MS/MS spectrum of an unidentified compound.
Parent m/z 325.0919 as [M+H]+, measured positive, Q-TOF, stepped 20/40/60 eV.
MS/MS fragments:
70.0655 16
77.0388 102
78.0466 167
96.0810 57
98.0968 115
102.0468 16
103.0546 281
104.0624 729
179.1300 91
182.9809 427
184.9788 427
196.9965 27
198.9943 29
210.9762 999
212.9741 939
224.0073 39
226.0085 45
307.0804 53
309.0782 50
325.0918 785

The [M+H]+ assignment implies a neutral mass of 325.0919 - 1.0073 = 324.0846 Da.
The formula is C15H21BrN2O (+2.8 ppm, RDBE 6).
The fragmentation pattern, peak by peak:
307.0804 C15H20BrN2+, loss of water (H2O)
224.0073 C10H11BrN+, loss of C5H11NO
210.9762 C9H8BrO+, loss of C6H14N2
182.9809 C8H8Br+, loss of C7H14N2O
104.0624 C8H8+, loss of C7H14BrN2O
103.0546 C8H7+, loss of C7H15BrN2O
98.0968 C6H12N+, loss of C9H10BrNO
96.0810 C6H10N+, loss of C9H12BrNO
77.0388 C6H5+, loss of C9H17BrN2O; phenyl
Fragment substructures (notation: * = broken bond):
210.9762 *C(=O)c1cc(C)c(Br)cc1C
182.9809 *c1cc(C)c(Br)cc1C
104.0624 *c1cc(C)c(*)cc1C
103.0546 *c1cc(C)c(*)cc1C
It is 4-bromo-2,5-dimethyl-N-[(1-methylpyrrolidin-3-yl)methyl]benzamide, C15H21BrN2O; SMILES string Cc1cc(Br)c(C)cc1C(=O)NCC1CCN(C)C1.
